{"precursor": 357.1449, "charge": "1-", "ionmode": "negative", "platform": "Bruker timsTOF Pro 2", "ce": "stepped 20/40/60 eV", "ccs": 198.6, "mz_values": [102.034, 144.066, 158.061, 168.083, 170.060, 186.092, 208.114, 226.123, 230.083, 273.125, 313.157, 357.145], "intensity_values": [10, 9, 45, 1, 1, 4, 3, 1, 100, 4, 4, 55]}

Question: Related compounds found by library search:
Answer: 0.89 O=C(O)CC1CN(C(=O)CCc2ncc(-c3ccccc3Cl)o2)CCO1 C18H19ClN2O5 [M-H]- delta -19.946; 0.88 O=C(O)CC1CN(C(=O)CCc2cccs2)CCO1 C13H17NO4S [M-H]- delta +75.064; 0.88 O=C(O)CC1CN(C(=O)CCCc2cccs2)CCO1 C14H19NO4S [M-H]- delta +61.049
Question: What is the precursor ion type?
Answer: [M-H]-
Question: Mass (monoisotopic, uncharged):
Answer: 358.1529
Question: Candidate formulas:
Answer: C14H23ClN6O3 (+0.4 ppm), C12H25ClF2N6S (+1.1 ppm), C19H22N2O5 (-1.9 ppm), C15H26N4O2S2 (+6.9 ppm); 76 CHNOPSFCl formulas within 10 ppm
Question: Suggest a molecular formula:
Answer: C19H22N2O5
Question: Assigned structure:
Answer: Cc1nc(CCC(=O)N2CCOC(CC(=O)O)C2)oc1-c1ccccc1
